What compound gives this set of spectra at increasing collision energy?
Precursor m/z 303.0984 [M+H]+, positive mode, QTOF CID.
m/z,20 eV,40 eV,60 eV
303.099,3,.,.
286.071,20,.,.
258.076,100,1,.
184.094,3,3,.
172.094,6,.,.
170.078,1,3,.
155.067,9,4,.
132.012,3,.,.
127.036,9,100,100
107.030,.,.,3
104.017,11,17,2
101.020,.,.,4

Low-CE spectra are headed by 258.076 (C12H14F2NOS+); high-CE spectra are headed by 127.036 (C7H5F2+).
Fragments: 286.071 C13H14F2NO2S+, 258.076 C12H14F2NOS+, 127.036 C7H5F2+, 104.017 C3H6NOS+
Formula: C13H16F2N2O2S
Smiles: NC(=O)CSCC(=O)NC(C)Cc1c(F)cccc1F
